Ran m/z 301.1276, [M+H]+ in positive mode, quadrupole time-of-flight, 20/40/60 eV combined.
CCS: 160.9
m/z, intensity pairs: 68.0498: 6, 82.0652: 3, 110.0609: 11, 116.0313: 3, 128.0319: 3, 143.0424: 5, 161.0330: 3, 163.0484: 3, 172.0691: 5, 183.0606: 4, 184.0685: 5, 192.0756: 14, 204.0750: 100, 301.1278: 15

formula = C13H15F3N4O
smiles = Cc1cc(C(F)(F)F)nc(N(C)Cc2c(C)noc2C)n1
